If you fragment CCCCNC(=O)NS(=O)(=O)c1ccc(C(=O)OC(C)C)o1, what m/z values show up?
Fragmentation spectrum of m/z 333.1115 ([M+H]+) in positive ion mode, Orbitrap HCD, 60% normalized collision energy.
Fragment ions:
55.0177 10
57.0697 18
63.9850 4
68.9968 5
71.0125 17
99.0074 100
111.0074 8
173.9857 12
174.9695 78
